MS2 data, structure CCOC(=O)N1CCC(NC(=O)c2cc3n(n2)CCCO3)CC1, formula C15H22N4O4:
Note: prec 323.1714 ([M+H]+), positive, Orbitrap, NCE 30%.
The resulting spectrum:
mass/charge,abundance,assignment
56.049,2.8,C3H6N+
84.081,67.4,C5H10N+
112.112,7.7,C7H14N+
128.071,37.3,C6H10NO2+
150.066,23.5,C7H8N3O+
151.050,20.7,C7H7N2O2+
152.082,2.7,C7H10N3O+
156.102,19.4,C8H14NO2+
168.077,10.2,C7H10N3O2+
169.061,100.0,C7H9N2O3+
180.077,5.9,C8H10N3O2+
233.140,19.2,C12H17N4O+
277.130,45.7,C13H17N4O3+
323.169,3.5,
